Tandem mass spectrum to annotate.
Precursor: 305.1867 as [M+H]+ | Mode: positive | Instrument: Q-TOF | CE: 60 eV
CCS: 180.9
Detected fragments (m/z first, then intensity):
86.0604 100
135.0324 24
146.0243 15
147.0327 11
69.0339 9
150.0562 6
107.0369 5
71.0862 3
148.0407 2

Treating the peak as [M+H]+ leaves a neutral of 305.1867 - 1.0073 = 304.1794 Da.
Note: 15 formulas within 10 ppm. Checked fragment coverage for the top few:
C10H24N8OS +0.1 ppm, 92%
C17H24N2O3 +2.4 ppm, 100%
C12H25ClN6O +5.2 ppm, 97%
C11H25N6O2P +5.8 ppm, 95%
Tied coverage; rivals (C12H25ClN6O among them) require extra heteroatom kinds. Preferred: C17H24N2O3, +2.4 ppm, RDBE 7.
Taking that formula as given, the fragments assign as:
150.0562 C8H8NO2+, loss of C9H17NO
147.0327 C8H5NO2+, loss of C9H20NO
146.0243 C8H4NO2+, loss of C9H21NO
135.0324 C7H5NO2+, loss of C10H20NO
107.0369 C6H5NO+, loss of C11H20NO2
86.0604 C4H8NO+, loss of C13H17NO2
69.0339 C4H5O+, loss of C13H20N2O2
Best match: CCC(C)(C)NC(=O)CCCOc1ccc(C#N)cc1OC [C17H24N2O3]
